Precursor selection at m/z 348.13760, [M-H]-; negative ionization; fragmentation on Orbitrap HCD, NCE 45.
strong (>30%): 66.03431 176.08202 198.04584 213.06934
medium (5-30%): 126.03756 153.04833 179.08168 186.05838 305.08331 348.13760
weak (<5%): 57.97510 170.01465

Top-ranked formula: C17H23N3O3S. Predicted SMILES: COC(=O)c1nc(NC(=O)CCCn2cccc2)sc1CC(C)C.
